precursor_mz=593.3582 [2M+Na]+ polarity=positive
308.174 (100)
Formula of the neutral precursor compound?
C17H23N3O
Precursor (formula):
C34H46N6NaO2+
Interpreted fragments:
308.174 C17H23N3NaO+
Which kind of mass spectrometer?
Bruker timsTOF Pro 2
CE:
20/40/60 eV combined
CCS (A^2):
242.6
